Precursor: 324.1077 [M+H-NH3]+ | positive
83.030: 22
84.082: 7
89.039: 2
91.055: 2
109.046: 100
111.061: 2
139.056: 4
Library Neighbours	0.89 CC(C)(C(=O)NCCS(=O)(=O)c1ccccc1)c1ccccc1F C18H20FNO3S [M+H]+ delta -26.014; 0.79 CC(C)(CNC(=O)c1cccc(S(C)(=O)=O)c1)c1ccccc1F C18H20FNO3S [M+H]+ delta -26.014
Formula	C16H21FN2O3S
Fragments	139.056 C8H8FO+, 109.046 C7H6F+, 84.082 C5H10N+, 83.030 C5H4F+
Smiles	Fc1ccc(OC)c(CSCC(=O)N2CCCCC2C(N)=O)c1
Instrument	Bruker timsTOF Pro 2
Collision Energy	60 eV
